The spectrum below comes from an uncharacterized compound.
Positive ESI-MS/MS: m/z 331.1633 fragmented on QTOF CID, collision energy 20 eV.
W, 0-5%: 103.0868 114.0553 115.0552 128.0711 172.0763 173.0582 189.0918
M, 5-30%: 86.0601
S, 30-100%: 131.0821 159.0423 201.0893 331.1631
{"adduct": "[M+H]+", "formula": "C16H21F3N2O2", "smiles": "CCCC(NC(=O)C1CNCCO1)c1cccc(C(F)(F)F)c1"}
